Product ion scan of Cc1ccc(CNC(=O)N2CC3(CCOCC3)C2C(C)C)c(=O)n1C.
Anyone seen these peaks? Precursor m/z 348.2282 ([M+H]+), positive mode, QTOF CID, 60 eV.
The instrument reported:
- 30-100%: 136.076 [C8H10NO+]
- 5-30%: 106.066 [C7H8N+]; 108.082 [C7H10N+]
- 0-5%: 92.050 [C6H6N+]; 93.059 [C6H7N+]; 107.074 [C7H9N+]
CCS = 188.5
